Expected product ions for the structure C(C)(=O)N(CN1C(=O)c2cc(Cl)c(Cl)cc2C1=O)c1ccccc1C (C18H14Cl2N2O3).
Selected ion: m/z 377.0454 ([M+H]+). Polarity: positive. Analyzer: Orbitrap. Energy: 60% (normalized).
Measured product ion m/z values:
227.961[40];200.950[28];197.950[4];172.955[3];120.080[100];91.054[3]
